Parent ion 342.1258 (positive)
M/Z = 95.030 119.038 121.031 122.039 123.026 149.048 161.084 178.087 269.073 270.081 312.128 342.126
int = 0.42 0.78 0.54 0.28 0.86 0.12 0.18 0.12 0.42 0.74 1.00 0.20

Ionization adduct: [M+H]+
Formula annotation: C18H16FN3O3
Can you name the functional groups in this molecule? amide; benzene ring; aryl fluoride
Candidate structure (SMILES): CC(C)Oc1ccc(-c2nonc2NC(=O)c2ccc(F)cc2)cc1
Instrument: Bruker timsTOF Pro 2
Collision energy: stepped 20/40/60 eV
Collision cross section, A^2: 183.4
